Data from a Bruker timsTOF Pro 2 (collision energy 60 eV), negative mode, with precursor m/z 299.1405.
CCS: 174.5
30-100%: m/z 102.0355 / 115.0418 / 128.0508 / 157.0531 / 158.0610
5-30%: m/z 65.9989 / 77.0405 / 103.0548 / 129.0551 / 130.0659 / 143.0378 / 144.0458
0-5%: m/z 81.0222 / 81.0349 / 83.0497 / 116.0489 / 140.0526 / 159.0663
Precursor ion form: [M-H]-. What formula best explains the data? C17H20N2O3. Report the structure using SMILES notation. Cn1c(C(=O)NCC2(O)CCCC2)cc(=O)c2ccccc21.
